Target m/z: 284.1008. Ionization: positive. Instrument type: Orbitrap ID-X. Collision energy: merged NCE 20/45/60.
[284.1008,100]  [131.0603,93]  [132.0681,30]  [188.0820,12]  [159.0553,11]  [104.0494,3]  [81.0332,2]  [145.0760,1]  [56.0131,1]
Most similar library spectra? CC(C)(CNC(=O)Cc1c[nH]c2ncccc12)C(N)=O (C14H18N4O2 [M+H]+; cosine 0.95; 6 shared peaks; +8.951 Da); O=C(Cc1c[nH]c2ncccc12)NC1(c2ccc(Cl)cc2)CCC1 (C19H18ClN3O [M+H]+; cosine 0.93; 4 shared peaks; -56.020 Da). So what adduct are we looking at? [M+H]+. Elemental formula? C13H12F3N3O. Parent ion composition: C13H13F3N3O+. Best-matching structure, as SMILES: O=C(Cc1c[nH]c2ncccc12)N1CC(C(F)(F)F)C1.
